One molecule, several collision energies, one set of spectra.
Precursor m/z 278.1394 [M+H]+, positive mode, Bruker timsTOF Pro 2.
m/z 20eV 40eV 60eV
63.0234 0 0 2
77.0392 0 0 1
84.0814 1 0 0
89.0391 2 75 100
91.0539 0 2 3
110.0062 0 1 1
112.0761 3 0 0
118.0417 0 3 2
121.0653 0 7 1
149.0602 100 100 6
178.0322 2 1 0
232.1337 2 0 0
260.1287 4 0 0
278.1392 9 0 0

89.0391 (C7H5+) becomes the base peak at high energy, while 149.0602 (C9H9O2+) holds that role at low energy.
Q: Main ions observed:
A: 149.0602 C9H9O2+, 89.0391 C7H5+
Q: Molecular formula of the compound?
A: C15H19NO4
Q: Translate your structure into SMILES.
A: COCc1ccc(C(=O)N2CCCC(C(=O)O)C2)cc1
